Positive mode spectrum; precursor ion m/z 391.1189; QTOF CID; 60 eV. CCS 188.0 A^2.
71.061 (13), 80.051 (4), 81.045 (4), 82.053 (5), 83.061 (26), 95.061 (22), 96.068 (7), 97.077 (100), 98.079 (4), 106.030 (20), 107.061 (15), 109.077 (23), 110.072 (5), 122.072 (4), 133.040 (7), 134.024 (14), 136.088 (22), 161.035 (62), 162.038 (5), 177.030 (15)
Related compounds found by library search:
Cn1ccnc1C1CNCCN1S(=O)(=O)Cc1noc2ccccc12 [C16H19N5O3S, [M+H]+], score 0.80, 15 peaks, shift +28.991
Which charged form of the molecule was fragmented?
[M+H]+
Formulas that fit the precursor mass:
C20H19FO7 (+0.4 ppm), C16H18N6O4S (+1.5 ppm), C12H22F3N4O3PS (+3.6 ppm), C11H21ClF6N4S (+9.4 ppm), C27H18OS (+9.7 ppm); 165 CHNOPSFCl formulas within 10 ppm
Identify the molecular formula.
C16H18N6O4S
Identify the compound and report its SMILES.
Cn1ccnc1C1CNCCN1S(=O)(=O)c1ccc2[nH]c(=O)[nH]c(=O)c2c1
